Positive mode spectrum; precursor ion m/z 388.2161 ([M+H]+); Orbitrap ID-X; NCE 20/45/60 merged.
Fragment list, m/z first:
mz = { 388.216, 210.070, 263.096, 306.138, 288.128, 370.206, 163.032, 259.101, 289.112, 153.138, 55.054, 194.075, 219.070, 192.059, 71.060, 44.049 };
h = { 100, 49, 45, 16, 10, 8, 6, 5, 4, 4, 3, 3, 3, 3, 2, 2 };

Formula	C20H29N5OS
Name	2-(4-CYCLOHEXYLPIPERAZINE-1-CARBONYL)-N,N,5-TRIMETHYLTHIENO[3,4-D]PYRIMIDIN-4-AMINE
Smiles	Cc1scc2nc(C(=O)N3CCN(C4CCCCC4)CC3)nc(N(C)C)c12
